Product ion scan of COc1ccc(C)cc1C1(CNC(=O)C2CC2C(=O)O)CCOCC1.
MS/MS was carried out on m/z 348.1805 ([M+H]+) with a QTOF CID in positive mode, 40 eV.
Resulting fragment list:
'186.1040','407' | '175.1119','272' | '173.0961','361' | '135.0808','444' | '113.0234','503' | '105.0698','337' |
'97.0649','999' | '84.0807','318'
CCS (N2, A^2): 183.1
